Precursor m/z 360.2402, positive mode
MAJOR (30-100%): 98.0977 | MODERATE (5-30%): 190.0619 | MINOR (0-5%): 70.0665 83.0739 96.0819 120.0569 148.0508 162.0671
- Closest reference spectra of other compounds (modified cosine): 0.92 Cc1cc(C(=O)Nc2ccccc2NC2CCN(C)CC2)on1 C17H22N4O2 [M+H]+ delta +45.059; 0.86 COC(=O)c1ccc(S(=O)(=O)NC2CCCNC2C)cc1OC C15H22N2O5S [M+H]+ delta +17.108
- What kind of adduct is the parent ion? [M+H]+
- Formulas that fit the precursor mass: C10H31FN9O2P (+1.9 ppm), C19H29N5O2 (+2.2 ppm), C14H30ClN9 (+4.6 ppm); 19 CHNOPSFCl formulas within 10 ppm
- Empirical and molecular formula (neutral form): C19H29N5O2
- Anyone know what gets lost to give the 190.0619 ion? C10H22N2
- Substructure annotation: amide, tertiary amine, piperidine, pyrazole
- Which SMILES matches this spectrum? Cc1oc(-c2cnn(C)c2)nc1C(=O)N(CC(C)C)C1CCN(C)CC1
- So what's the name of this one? 5-methyl-2-(1-methyl-1H-pyrazol-4-yl)-N-(1-methylpiperidin-4-yl)-N-(2-methylpropyl)-1,3-oxazole-4-carboxamide
- Instrument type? Bruker timsTOF Pro 2
- CE: 40 eV
- Collision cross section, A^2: 193.5
